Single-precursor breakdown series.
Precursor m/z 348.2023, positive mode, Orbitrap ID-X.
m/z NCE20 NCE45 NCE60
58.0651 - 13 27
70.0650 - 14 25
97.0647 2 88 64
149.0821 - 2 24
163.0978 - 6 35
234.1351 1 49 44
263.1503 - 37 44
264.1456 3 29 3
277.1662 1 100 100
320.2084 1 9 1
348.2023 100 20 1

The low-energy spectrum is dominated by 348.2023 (C17H26N5O3+), the high-energy spectrum by 277.1662 (C14H21N4O2+).
1. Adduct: [M+H]+
2. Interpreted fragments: 277.1662 C14H21N4O2+; 264.1456 C12H18N5O2+; 263.1503 C13H19N4O2+; 234.1351 C11H16N5O+; 163.0978 C8H11N4+; 149.0821 C7H9N4+; 97.0647 C6H9O+; 70.0650 C4H8N+
3. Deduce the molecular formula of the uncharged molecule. C17H25N5O3
4. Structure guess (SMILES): C12(CCCOC1)CN(c1cc(N3CCN(C)C(=O)C3)ncn1)CCO2
